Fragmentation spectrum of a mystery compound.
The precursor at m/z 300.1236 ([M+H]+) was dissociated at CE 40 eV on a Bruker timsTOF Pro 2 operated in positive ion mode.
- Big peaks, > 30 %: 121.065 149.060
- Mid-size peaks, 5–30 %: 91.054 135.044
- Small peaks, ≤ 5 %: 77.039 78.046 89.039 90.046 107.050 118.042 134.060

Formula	C17H17NO4
Smiles	COC(=O)c1ccc(CNC(=O)c2cccc(OC)c2)cc1
